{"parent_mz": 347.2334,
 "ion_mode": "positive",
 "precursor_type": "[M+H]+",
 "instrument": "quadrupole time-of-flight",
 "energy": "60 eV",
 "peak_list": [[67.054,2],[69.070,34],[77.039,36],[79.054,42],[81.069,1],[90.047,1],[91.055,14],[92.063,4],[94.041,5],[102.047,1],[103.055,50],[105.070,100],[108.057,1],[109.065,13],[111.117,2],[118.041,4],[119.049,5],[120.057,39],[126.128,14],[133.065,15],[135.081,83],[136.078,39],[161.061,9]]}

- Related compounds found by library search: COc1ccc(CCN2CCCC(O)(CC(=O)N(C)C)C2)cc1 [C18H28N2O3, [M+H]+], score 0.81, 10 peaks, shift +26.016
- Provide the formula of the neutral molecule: C20H30N2O3
- Characteristic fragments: 91.055 = benzyl/tropylium; 77.039 = phenyl
- Structure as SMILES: COc1ccc(C(CC(=O)NC2CCCCCCC2)NC(C)=O)cc1
